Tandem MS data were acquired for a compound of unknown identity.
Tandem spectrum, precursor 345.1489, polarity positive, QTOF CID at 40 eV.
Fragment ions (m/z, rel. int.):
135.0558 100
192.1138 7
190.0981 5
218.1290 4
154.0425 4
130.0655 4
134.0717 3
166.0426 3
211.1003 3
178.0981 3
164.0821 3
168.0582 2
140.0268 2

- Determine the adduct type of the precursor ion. [M+H]+
- Provide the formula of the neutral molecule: C18H21ClN4O
- Suggested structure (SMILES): c1ccc(Cl)c(N2CCCN(C(=O)c3n[nH]c4c3CCC4)CC2)c1
- Best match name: 1-(2-chlorophenyl)-4-{1H,4H,5H,6H-cyclopenta[c]pyrazole-3-carbonyl}-1,4-diazepane
